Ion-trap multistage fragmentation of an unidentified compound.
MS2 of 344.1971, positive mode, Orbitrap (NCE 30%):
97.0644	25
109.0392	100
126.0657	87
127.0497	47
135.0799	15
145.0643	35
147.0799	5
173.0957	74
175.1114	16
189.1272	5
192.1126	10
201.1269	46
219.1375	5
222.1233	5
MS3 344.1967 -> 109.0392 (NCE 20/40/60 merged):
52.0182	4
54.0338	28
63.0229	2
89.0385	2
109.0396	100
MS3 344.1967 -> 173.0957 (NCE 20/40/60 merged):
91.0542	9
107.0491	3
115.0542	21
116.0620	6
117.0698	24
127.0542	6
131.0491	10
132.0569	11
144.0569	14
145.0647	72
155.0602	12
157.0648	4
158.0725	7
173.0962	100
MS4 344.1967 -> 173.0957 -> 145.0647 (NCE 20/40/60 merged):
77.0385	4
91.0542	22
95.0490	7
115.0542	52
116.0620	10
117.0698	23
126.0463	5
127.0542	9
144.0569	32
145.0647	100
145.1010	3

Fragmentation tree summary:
C19H26N3O3+ -(C14H21NO2)-> C5H5N2O+
C19H26N3O3+ -(C7H13N3O2)-> C12H13O+ -(C2H4)-> C10H9O+
- Ionized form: [M+H]+
- Proposed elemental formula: C19H25N3O3
- Canonical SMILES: CCOc1ccc(C2(CNC(=O)c3ccn(C)n3)CCOCC2)cc1
